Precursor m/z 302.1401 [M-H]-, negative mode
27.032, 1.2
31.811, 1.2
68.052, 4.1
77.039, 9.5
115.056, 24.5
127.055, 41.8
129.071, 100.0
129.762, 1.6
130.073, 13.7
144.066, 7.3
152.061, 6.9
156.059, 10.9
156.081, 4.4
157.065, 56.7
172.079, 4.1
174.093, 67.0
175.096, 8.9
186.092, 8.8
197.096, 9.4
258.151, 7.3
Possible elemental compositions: C17H21NO4 (+1.0 ppm), C10H21N7O2S (-1.2 ppm), C14H22FNO5 (-2.7 ppm), C15H26FNS2 (-5.6 ppm); 23 CHNOPSFCl formulas within 10 ppm. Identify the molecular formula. C17H21NO4. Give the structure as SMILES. COC1(C(=O)O)CCN(C(=O)C2CCc3ccccc3C2)C1. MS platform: Bruker timsTOF Pro 2. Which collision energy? 60 eV. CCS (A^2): 179.7.
